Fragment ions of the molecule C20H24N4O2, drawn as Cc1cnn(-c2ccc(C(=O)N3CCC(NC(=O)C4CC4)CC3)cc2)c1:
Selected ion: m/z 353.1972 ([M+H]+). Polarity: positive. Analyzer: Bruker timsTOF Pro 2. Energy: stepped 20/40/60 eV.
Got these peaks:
strong (>30%): 185.073 [C11H9N2O+]
medium (5-30%): 353.198 [C20H25N4O2+] 157.077 [C10H9N2+] 142.053 [C9H6N2+] 130.066 [C9H8N+]
weak (<5%): 156.069 [C10H8N2+] 128.063 103.055
